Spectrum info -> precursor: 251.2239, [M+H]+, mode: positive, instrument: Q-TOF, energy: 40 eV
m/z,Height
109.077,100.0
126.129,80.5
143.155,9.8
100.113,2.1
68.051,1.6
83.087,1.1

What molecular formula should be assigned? C14H26N4. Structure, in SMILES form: Cc1n[nH]c(C)c1CNCCN1CCCC(C)C1.
